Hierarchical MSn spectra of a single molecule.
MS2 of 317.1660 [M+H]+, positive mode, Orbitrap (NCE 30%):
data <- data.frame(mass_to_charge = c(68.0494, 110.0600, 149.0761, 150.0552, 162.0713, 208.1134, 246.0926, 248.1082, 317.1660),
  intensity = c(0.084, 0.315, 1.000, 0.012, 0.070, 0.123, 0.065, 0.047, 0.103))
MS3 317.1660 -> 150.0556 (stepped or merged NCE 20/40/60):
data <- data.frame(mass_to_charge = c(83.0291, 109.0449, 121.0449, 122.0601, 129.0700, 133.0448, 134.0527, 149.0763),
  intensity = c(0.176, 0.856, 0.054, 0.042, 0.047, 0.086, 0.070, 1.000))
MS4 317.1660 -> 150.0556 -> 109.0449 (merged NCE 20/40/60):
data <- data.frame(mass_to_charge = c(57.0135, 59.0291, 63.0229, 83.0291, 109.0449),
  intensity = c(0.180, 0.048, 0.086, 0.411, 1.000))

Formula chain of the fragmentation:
C18H22FN2O2+ -(C10H14FN)-> C8H8NO2+
Which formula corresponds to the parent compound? C18H21FN2O2
Suggested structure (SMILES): Cc1noc(C)c1CN(C)C(=O)C1(c2cccc(F)c2)CCC1
